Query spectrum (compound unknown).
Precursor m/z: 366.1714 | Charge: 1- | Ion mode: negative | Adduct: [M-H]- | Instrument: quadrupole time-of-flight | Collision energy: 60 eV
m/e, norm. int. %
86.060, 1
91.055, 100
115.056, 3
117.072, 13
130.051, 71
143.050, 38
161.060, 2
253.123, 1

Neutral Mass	367.1784
Precursor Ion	C22H24NO4-
Fragments	143.050 C10H7O-, 130.051 C5H8NO3-, 117.072 C9H9-, 91.055 C7H7-
Formula	C22H25NO4
Rdbe	11
Groups	carboxylic acid; amide; benzene ring; morpholine
Smiles	O=C(O)C1COCCN1C(=O)CC(Cc1ccccc1)Cc1ccccc1
